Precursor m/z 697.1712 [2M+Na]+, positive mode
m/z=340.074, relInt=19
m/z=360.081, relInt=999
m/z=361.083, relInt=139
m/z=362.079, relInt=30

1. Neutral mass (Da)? 337.0908
2. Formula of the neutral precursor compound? C12H17F2N3O4S
3. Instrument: Bruker timsTOF Pro 2
4. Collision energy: 40 eV
5. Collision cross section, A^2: 248.2
